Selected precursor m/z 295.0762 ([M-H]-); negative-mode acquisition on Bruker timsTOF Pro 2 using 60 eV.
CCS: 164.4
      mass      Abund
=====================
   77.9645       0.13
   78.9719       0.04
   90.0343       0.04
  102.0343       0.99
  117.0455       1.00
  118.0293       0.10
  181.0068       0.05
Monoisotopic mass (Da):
296.0831
Annotated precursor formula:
C13H15N2O4S-
Annotate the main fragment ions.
181.0068 C7H5N2O2S-, 102.0343 C7H4N-, 78.9719 HNO2S-, 77.9645 NO2S-
Deduce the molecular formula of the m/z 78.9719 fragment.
HNO2S-
Name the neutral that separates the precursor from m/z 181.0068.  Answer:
C6H10O2
Formula:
C13H16N2O4S
In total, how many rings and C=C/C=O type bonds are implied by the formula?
7
Identify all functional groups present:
carboxylic acid; nitrile; sulfonamide; benzene ring
Any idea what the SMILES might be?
CC(C)CC(NS(=O)(=O)c1cccc(C#N)c1)C(=O)O
